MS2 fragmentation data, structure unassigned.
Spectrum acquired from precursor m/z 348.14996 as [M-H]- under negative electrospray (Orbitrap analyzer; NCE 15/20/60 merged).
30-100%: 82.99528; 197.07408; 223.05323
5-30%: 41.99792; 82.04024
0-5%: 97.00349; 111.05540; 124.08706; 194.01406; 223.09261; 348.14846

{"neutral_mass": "349.1572", "fragments": "41.99792 CNO-", "diagnostic_ions": "41.99792 = cyanate", "formula": "C16H23N5O2S", "rdbe": "8", "groups": "amide; urea; thiophene; pyrazole", "smiles": "CCCn1nccc1NC(=O)NC(CC)C(=O)NCc1cccs1"}
